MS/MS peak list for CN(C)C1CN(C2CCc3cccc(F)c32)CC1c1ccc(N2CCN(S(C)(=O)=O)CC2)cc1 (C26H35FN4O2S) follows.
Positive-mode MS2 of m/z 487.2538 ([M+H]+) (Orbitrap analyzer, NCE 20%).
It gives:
135.0603 38
221.1450 9
308.1433 100
324.1733 5
351.1847 4
353.1538 4
353.2012 55
442.1966 8
487.2546 65
